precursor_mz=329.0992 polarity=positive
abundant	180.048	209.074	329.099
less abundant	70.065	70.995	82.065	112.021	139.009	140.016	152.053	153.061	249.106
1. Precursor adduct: [M+H]+
2. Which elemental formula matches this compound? C14H20N2O3S2
3. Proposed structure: Cc1nc(CC2CC2)sc1C(=O)N1CCC(S(C)(=O)=O)C1
4. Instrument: Orbitrap ID-X
5. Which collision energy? merged NCE 20/45/60
